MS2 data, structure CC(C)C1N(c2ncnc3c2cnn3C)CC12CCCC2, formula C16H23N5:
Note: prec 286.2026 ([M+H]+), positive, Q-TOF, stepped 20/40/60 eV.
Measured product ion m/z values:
abundant (30-100%): 133.0519 [C6H5N4+] 162.0785 [C7H8N5+] 286.2028 [C16H24N5+] | less abundant (5-30%): 81.0704 [C6H9+] 95.0862 [C7H11+] 150.0787 [C6H8N5+]
